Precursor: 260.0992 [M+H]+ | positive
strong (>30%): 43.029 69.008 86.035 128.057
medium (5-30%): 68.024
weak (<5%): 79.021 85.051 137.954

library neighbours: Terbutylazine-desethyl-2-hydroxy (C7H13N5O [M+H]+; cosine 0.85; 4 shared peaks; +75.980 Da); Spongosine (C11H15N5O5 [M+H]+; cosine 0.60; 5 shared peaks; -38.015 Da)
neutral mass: 259.0917
candidate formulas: C8H13N5O5 (+1.0 ppm), C6H15F2N5O2S (+1.8 ppm), C9H17N5S2 (-2.4 ppm); 8 CHNOPSFCl formulas within 5 ppm
formula: C8H13N5O5
fragments: 128.057 C3H6N5O+, 85.051 C2H5N4+
smiles: Nc1nc(N)n(C2OC(CO)C(O)C2O)c(=O)n1
name: 6-Amino-5-azacytidine
instrument: Orbitrap ID-X, MSn scans merged into one pseudo-MS2
collision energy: merged NCE 15/20/40/60
